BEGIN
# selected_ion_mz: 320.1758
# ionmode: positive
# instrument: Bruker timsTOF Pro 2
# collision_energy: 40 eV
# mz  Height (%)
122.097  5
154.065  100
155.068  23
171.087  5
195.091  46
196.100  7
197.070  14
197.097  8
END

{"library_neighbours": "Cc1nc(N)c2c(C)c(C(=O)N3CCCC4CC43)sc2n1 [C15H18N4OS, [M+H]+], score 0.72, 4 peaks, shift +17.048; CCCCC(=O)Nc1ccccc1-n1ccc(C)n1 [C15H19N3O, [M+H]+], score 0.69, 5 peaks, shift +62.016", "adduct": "[M+H-H2O]+", "formula": "C20H23N3O2", "precursor_ion": "C20H22N3O+", "fragments": "197.070 C12H9N2O+; 196.100 C13H12N2+; 195.091 C13H11N2+; 154.065 C11H8N+; 122.097 C8H12N+", "groups": "amide, benzene ring, pyridine", "smiles": "CC(=O)NC1(C(=O)Nc2ccc(-c3ccccc3)cn2)CCCCC1"}
